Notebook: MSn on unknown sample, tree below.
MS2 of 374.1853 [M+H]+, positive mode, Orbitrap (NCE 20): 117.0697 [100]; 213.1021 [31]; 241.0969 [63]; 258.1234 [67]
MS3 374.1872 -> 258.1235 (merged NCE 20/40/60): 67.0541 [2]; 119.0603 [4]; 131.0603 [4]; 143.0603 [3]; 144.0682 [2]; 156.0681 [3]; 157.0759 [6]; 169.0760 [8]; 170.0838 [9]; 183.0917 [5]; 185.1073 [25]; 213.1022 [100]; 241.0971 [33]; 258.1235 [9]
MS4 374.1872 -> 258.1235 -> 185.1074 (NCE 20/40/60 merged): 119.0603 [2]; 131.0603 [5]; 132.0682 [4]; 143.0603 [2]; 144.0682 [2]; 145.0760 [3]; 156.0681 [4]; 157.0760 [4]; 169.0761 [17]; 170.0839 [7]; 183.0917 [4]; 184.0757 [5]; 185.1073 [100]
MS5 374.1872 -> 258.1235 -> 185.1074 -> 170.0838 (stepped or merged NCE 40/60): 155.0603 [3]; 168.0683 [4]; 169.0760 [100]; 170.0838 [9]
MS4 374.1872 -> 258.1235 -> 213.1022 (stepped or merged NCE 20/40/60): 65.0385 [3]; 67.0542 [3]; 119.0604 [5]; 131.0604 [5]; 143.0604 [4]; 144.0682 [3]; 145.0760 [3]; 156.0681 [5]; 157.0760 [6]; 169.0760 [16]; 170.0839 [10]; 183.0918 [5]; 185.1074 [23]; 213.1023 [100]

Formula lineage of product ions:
C23H24N3O2+ -(C9H8)-> C14H16N3O2+ -(C2H3NO2)-> C12H13N2+ -(CH3)-> C11H10N2+
C23H24N3O2+ -(C9H8)-> C14H16N3O2+ -(CH3NO)-> C13H13N2O+
{"formula": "C23H23N3O2", "smiles": "O=C(CN1C(=O)C2CCCC2=Nc2ccccc21)NC1CCc2ccccc21"}
